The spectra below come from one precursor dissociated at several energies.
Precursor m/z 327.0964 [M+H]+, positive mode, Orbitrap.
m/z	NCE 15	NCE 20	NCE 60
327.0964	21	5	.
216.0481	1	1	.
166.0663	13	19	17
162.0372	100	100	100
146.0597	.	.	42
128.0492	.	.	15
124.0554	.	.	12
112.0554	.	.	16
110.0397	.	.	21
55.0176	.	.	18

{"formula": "C18H15FN2OS", "smiles": "O=C(CCSc1ccc2ccccc2n1)Nc1ccc(F)cc1", "name": "N-(4-fluorophenyl)-3-(2-quinolinylsulfanyl)propanamide"}
